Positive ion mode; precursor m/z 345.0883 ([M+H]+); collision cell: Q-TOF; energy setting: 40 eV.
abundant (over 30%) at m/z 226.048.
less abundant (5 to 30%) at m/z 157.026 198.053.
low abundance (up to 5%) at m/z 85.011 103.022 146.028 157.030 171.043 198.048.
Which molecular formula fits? C15H15F3N2O2S
Canonical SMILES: c1cc(C(F)(F)F)cc2cc(C(=O)NC3CCS(=O)C3)n(C)c12
